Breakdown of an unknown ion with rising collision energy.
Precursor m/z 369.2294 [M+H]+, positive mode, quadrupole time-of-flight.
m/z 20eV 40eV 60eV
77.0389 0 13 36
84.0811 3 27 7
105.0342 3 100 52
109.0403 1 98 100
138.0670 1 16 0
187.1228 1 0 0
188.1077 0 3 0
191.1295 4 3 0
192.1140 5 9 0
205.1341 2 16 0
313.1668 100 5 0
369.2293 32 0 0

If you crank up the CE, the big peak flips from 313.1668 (C17H21N4O2+) to 109.0403 (C5H5N2O+).
Formula	C21H28N4O2
Smiles	Cc1cc(C(=O)N2CCC(NC(=O)c3ccccc3)CC2)nn1C(C)(C)C
